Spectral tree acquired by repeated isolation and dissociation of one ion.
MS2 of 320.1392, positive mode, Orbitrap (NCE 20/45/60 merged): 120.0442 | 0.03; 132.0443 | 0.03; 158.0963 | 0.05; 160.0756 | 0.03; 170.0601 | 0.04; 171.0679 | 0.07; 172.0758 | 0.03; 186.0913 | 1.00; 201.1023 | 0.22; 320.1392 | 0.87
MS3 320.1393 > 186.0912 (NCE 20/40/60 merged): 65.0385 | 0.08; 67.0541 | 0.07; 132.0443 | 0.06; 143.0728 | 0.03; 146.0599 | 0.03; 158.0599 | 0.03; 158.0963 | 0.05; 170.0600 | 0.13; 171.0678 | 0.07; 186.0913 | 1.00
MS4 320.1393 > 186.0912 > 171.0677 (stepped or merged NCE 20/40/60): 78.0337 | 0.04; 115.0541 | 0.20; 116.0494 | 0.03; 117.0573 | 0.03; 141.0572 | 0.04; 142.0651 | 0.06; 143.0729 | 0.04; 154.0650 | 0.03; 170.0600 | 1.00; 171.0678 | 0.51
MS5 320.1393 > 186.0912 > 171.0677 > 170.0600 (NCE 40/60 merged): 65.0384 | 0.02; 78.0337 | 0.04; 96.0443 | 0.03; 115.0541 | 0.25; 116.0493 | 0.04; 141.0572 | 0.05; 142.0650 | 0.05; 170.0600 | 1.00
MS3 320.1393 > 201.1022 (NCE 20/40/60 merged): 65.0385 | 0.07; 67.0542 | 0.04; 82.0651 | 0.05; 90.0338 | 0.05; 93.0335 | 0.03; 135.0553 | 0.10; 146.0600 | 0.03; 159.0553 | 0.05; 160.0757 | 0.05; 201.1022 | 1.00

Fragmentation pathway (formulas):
C19H18N3O2+ -(C7H6N2O)-> C12H12NO+ -(CH3)-> C11H9NO+ -(H)-> C11H8NO+
C19H18N3O2+ -(C7H5NO)-> C12H13N2O+
Adduct: [M+H]+. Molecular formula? C19H17N3O2. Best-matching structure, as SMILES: c1ccc2oc(C3CCCN(c4nc5ccccc5o4)C3)nc2c1.
